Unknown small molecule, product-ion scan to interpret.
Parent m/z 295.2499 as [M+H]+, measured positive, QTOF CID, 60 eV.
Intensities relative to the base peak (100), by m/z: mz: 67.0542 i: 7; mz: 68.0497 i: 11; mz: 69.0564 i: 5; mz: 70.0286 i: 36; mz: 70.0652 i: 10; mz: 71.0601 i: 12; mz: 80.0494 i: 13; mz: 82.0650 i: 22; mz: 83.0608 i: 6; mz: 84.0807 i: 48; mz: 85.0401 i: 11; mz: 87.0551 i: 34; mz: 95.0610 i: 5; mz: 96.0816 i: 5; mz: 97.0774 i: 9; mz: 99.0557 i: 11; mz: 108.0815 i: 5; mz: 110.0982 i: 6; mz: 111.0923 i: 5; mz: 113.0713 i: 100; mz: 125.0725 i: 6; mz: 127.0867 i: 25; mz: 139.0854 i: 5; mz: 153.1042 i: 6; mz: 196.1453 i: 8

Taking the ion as [M+H]+, the neutral mass is 295.2499 - 1.0073 = 294.2426 Da.
The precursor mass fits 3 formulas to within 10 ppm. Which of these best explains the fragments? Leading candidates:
C13H31FN4O2 -1.6 ppm, 3%
C16H30N4O +2.2 ppm, 99%
C9H27FN10 +7.5 ppm, 30%
m/z 125.0725 unexplained by C9H27FN10; explained by C16H30N4O as C6H9N2O+.
The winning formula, C16H30N4O, shows a +2.2 ppm deviation and RDBE 4.
Sub-formulas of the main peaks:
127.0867 C6H11N2O+, loss of C10H20N2
113.0713 C5H9N2O+, loss of C11H22N2
99.0557 C4H7N2O+, loss of C12H24N2
87.0551 C3H7N2O+, loss of C13H24N2
84.0807 C5H10N+, loss of C11H21N3O
82.0650 C5H8N+, loss of C11H23N3O
80.0494 C5H6N+, loss of C11H25N3O
71.0601 C3H7N2+, loss of C13H24N2O
70.0286 C3H4NO+, loss of C13H27N3
Fragment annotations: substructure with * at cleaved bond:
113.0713 *C(=O)N1CCN(*)CC1
70.0286 *CCNC(*)=O
Compound: 4-cyclopropyl-N-{2-[cyclopropyl(propan-2-yl)amino]ethyl}piperazine-1-carboxamide. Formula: C16H30N4O. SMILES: N(CCNC(=O)N1CCN(C2CC2)CC1)(C(C)C)C1CC1.
Similar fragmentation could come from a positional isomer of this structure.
